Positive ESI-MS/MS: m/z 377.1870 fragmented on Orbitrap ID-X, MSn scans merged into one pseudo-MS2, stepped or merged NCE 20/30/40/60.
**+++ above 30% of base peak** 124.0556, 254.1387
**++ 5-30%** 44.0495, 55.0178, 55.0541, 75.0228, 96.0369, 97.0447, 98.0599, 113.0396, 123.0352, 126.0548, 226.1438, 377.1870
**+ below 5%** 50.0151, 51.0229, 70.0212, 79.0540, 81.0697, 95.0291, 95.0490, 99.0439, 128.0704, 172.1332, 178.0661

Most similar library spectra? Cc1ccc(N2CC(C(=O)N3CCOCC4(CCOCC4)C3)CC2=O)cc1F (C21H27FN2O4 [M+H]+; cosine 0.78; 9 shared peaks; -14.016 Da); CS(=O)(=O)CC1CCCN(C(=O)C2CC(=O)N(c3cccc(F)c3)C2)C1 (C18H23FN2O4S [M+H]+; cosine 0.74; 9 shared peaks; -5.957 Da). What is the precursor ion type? [M+H]+. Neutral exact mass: 376.1798. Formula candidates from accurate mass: C20H25FN2O4 (-0.3 ppm), C11H27F2N6O4P (-0.6 ppm), C14H31Cl2FN4O2 (-2.9 ppm), C15H25F5N2O3 (+3.2 ppm), C18H30FO5P (-4.7 ppm); 39 CHNOPSFCl formulas within 5 ppm. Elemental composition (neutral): C20H25FN2O4. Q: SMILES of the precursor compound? C1COCCC12COCCN(C(=O)C1CC(=O)N(c3ccc(F)cc3)C1)C2.
